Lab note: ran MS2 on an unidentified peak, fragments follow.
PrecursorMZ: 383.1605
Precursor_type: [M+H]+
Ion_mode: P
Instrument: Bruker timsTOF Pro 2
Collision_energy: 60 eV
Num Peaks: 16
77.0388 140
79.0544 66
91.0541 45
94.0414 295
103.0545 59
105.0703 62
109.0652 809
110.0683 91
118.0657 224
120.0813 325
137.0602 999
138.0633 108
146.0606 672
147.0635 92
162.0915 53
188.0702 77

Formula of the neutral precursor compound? C21H22N2O5
Proposed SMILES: COc1ccc(C(CC(=O)O)NC(=O)c2ccc3c(c2)CCN3C(C)=O)cc1
